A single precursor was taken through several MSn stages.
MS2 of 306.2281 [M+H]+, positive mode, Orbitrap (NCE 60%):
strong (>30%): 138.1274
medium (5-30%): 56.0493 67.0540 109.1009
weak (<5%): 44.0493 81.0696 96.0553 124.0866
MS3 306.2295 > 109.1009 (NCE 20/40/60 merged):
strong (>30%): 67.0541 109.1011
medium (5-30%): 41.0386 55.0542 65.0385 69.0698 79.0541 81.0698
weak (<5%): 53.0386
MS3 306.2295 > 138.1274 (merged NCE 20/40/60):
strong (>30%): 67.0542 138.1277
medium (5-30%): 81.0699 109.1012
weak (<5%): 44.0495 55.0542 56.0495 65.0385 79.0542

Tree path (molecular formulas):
C16H28N5O+ -(C8H15N5O)-> C8H13+
C16H28N5O+ -(C7H12N4O)-> C9H16N+
Molecular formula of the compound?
C16H27N5O
Putative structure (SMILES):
CCn1nc(C)c(CNC(=O)C2NCCC3CCCCC32)n1
Library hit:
N-[(2-ethyl-5-methyl-2H-1,2,3-triazol-4-yl)methyl]-decahydroisoquinoline-1-carboxamide
